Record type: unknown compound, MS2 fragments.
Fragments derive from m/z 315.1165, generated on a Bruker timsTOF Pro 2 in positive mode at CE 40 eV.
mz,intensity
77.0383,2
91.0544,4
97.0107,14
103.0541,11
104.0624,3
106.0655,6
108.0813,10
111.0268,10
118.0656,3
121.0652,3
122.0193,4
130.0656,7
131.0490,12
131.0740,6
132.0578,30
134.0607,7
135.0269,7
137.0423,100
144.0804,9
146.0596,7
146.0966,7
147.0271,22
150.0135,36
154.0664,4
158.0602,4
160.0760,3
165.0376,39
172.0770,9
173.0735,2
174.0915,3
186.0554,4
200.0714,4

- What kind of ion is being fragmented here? [M+H]+
- Chemical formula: C17H18N2O2S
- Which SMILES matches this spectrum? C1(c2ccc(C)s2)CC1C(=O)Nc1cccc(C(N)=O)c1C
